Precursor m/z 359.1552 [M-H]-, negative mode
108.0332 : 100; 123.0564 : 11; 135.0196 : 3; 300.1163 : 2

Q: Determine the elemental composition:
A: C18H24N4O2S
Q: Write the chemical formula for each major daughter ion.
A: 123.0564 C6H7N2O-, 108.0332 C5H4N2O-
Q: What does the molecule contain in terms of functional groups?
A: methoxy, urea, pyridine, piperidine, thiazole
Q: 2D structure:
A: COc1ccc(NC(=O)N2CCCC(c3nc(C(C)C)cs3)C2)cn1
Q: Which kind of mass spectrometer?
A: Bruker timsTOF Pro 2
Q: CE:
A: 40 eV
Q: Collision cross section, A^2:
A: 199.2
